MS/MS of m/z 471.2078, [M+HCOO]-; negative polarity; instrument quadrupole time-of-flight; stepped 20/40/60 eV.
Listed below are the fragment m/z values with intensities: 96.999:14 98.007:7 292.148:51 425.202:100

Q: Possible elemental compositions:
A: C16H30N10S2 (-0.1 ppm), C23H30N4O2S (+1.5 ppm), C18H36FN2O4PS (-5.0 ppm), C18H28F2N8S (-7.0 ppm); 115 CHNOPSFCl formulas within 10 ppm
Q: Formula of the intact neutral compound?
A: C23H30N4O2S
Q: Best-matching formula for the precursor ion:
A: C24H31N4O4S-
Q: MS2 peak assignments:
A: 425.202 C23H29N4O2S-; 292.148 C15H22N3OS-; 98.007 C4H4NS-; 96.999 C4H3NS-
Q: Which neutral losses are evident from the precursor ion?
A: CH2O2 (formic acid from the adduct) to 425.202
Q: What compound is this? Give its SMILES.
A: O=C(NCc1nc(CN2CCN(C(=O)C3CCCCC3)CC2)cs1)c1ccccc1
